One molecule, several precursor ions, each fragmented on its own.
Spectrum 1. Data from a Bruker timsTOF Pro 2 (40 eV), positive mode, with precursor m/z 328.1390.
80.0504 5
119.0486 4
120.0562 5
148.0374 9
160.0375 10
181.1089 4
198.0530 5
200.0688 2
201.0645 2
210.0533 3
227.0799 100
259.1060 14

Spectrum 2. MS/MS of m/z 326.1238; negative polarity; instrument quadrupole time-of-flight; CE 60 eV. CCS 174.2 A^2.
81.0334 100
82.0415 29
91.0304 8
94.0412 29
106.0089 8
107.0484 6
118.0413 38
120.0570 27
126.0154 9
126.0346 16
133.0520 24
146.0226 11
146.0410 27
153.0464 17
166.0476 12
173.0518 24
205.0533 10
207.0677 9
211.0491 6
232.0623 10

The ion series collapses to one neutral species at 327.1317 from 328.1390 as [M+H]+, 327.1311 from 326.1238 as [M-H]-.
- What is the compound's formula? C14H16F3N5O
- Assigned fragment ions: from the [M+H]+ precursor, 259.1060 C12H14F3N2O+, 227.0799 C11H10F3N2+, 160.0375 C7H5F3N+, 148.0374 C6H5F3N+, 120.0562 C6H6N3+
- Chemical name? 2-{[(2S,4R)-4-methoxy-2-(1H-1,2,4-triazol-5-yl)pyrrolidin-1-yl]methyl}-5-(trifluoromethyl)pyridine
- SMILES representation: COC1CC(c2ncn[nH]2)N(Cc2ccc(C(F)(F)F)cn2)C1
